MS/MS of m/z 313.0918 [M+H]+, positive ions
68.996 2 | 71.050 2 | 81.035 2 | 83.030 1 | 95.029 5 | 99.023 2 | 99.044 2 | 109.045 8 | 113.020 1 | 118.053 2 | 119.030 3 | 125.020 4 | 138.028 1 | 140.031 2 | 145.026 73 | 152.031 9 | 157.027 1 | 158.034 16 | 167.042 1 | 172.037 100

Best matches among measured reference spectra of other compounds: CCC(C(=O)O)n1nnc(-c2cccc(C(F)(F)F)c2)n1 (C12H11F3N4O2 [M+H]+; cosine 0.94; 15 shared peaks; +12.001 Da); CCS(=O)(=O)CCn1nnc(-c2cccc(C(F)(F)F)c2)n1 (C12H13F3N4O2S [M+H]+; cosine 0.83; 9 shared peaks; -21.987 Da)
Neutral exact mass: 312.0834
What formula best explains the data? C13H11F3N4O2
Give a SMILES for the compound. FC(F)(F)c1cccc(-c2nnn(C(C(=O)O)C3CC3)n2)c1
Compound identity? 2-cyclopropyl-2-{5-[3-(trifluoromethyl)phenyl]-2H-1,2,3,4-tetrazol-2-yl}acetic acid
Instrument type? Bruker timsTOF Pro 2
Energy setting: 60 eV
Collision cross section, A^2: 170.8
